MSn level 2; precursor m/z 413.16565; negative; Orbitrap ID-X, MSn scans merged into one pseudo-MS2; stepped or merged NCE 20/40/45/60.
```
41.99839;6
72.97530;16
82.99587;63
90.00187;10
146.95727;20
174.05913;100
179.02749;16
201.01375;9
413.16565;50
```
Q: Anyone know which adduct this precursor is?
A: [M-H]-
Q: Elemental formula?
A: C21H26N4O3S
Q: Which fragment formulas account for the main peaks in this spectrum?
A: 174.05913 C7H12NO2S-, 90.00187 C2H4NOS-, 72.97530 C2HOS-
Q: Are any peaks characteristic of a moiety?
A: 41.99839 = cyanate
Q: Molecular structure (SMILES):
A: O=C(CSc1nc(=O)n(Cc2ccncc2)c2c1CCCC2)NCC1CCCO1
